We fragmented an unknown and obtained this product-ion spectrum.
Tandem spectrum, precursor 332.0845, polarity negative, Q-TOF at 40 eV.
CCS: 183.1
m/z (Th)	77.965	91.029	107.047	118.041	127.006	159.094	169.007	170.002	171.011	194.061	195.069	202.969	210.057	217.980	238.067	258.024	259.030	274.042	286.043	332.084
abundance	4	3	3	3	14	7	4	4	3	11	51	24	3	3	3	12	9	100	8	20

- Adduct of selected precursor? [M-H]-
- exact_mass_neutral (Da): 333.0914
- Formula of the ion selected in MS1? C13H19ClN3O3S-
- What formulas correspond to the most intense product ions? 286.043 C11H13ClN3O2S-; 274.042 C10H13ClN3O2S-; 259.030 C10H12ClN2O2S-; 202.969 C6H4ClN2O2S-; 127.006 C5H4ClN2-
- Give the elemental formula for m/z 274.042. C10H13ClN3O2S-
- Interpret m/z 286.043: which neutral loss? C2H6O
- Best-fit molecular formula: C13H20ClN3O3S
- Total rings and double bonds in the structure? 5
- Key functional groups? alcohol, aniline nitrogen, sulfonamide, pyridine, aryl chloride
- Annotated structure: O=S(=O)(NCCC1CC1)c1cnc(NCCCO)c(Cl)c1
- Name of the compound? 5-chloro-N-(2-cyclopropylethyl)-6-[(3-hydroxypropyl)amino]pyridine-3-sulfonamide
